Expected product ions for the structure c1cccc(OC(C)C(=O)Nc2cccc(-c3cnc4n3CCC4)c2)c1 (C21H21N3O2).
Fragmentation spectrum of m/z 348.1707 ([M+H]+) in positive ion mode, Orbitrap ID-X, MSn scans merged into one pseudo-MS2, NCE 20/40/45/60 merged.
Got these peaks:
254.1286	100	C15H16N3O+
348.1701	55	C21H22N3O2+
239.1052	39
199.1102	20	C12H13N3+
226.1338	17	C14H16N3+
211.0739	16	C12H9N3O+
211.1229	13
172.0994	11	C11H12N2+
